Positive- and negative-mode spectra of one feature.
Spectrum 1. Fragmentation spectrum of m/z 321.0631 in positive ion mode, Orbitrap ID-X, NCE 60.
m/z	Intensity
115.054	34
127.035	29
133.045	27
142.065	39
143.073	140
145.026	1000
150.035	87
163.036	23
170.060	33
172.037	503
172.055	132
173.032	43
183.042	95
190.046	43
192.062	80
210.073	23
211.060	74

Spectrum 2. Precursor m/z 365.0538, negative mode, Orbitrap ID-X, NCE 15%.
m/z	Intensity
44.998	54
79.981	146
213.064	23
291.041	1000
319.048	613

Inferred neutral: 320.0558 from 321.0631 as [M+H]+, 320.0556 from 365.0538 as [M+HCOO]-
1. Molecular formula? C11H11F3N4O2S
2. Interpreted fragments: from the [M+HCOO]- precursor, 319.048 C11H10F3N4O2S-, 79.981 H2NO2S-
3. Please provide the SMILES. NS(=O)(=O)CCc1cn(-c2ccccc2C(F)(F)F)nn1
